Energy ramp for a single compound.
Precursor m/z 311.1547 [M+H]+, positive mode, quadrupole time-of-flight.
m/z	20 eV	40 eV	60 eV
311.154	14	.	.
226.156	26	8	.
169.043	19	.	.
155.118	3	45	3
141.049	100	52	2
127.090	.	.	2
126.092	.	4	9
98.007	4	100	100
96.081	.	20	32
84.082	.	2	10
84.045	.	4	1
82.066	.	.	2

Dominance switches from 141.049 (C6H9N2S+) to 98.007 (C4H4NS+) across the collision energy range.
What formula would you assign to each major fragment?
226.156 C11H20N3O2+, 169.043 C7H9N2OS+, 155.118 C8H15N2O+, 141.049 C6H9N2S+, 98.007 C4H4NS+, 96.081 C6H10N+, 84.082 C5H10N+
Molecular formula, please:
C14H22N4O2S
Annotated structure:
CC(=O)NC1CCCN(C(=O)CN(C)Cc2nccs2)C1
